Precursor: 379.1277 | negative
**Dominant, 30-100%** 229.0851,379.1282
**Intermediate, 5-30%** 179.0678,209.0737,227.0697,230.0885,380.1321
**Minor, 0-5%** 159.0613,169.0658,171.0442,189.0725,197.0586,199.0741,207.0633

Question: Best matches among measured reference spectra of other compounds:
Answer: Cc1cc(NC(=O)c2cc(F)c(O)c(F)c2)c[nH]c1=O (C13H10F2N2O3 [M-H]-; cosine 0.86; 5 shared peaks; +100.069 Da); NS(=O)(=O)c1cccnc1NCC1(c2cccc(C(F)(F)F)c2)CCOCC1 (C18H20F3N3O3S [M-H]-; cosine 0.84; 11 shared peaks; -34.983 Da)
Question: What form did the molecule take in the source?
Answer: [M-H]-
Question: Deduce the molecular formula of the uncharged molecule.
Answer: C19H19F3N2O3
Question: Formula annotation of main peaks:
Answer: 229.0851 C12H12F3O-; 227.0697 C12H10F3O-; 179.0678 C11H9F2-
Question: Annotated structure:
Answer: COc1ccc(NC(=O)C2(c3cccc(C(F)(F)F)c3)CCOCC2)cn1
Question: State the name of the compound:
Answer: N-(6-methoxypyridin-3-yl)-4-[3-(trifluoromethyl)phenyl]oxane-4-carboxamide
Question: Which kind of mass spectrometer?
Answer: Bruker timsTOF Pro 2
Question: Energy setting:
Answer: 20/40/60 eV combined
Question: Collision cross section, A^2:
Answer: 189.2
